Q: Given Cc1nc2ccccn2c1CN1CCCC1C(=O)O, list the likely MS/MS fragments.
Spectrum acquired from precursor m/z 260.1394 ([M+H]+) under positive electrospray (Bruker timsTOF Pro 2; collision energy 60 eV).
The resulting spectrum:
above 30% of base peak: 133.076 [C8H9N2+] 78.034 [C5H4N+] 145.076 [C9H9N2+] 70.065 [C4H8N+]
5-30%: 118.053 [C7H6N2+] 100.076 [C5H10NO+] 131.061 [C8H7N2+] 132.068 [C8H8N2+]
below 5%: 105.045 116.049 [C8H6N+] 117.056
CCS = 155.2
